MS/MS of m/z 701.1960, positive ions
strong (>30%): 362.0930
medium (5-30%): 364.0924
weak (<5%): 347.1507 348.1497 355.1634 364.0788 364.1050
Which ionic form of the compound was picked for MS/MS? [2M+Na]+. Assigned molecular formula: C18H17N3O2S. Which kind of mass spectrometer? Bruker timsTOF Pro 2. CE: 20 eV. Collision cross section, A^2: 256.7.
